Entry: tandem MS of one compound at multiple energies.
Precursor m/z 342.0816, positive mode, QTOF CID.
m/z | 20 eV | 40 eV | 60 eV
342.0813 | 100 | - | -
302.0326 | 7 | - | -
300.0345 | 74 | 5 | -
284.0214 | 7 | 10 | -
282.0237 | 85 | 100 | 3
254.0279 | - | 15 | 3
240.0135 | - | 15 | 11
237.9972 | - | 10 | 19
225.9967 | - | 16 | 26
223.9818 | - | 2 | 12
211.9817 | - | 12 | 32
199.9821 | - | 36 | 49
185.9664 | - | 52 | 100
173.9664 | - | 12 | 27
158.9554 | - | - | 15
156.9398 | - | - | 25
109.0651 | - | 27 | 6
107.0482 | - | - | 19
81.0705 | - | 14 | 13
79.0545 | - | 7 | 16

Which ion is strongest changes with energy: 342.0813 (C14H21BrN3O2+) at the low end, 185.9664 (C5H5BrN3+) at the high end.
What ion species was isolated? [M+H]+
Peak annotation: 300.0345 C11H15BrN3O2+, 282.0237 C11H13BrN3O+, 254.0279 C10H13BrN3+, 240.0135 C9H11BrN3+, 237.9972 C9H9BrN3+, 225.9967 C8H9BrN3+, 223.9818 C8H7BrN3+, 211.9817 C7H7BrN3+
Q: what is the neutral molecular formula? C14H20BrN3O2
Structure, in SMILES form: CC(C)OC(=O)CC1CCCN(c2ncc(Br)cn2)C1
